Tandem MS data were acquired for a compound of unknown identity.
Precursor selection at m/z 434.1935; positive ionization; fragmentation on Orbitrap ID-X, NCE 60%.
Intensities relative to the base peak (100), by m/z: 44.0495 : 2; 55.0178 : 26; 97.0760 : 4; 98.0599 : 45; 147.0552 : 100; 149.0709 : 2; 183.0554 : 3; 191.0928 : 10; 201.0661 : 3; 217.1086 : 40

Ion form [M+H]+; neutral M computed as 434.1935 - 1.0073 = 433.1862.
How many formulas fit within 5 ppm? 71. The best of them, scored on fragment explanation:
C22H23N7O3 0.0 ppm, 100%
C22H31N3O2S2 +1.0 ppm, 100%
C19H24FN7O4 -2.7 ppm, 100%
Rather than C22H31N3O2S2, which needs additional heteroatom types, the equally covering C22H23N7O3 is selected (0.0 ppm, RDBE 15).
Consistent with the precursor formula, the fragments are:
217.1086 C11H13N4O+, loss of C11H11N3O2
201.0661 C11H9N2O2+, loss of C11H15N5O
191.0928 C9H11N4O+, loss of C13H13N3O2
147.0552 C8H7N2O+, loss of C14H17N5O2
98.0599 C5H8NO+, loss of C17H16N6O2
97.0760 C5H9N2+, loss of C17H15N5O3
55.0178 C3H3O+, loss of C19H21N7O2
Explained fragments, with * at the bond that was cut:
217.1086 *CCn1nc(-n2nc(C)cc2C)ccc1=O
201.0661 *C(=O)CCn1cnc2ccccc2c1=O
191.0928 *n1nc(-n2nc(C)cc2C)ccc1=O
147.0552 *n1cnc2ccccc2c1=O
The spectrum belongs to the C22H23N7O3 compound Cc1cc(C)n(-c2ccc(=O)n(CCNC(=O)CCn3cnc4ccccc4c3=O)n2)n1.
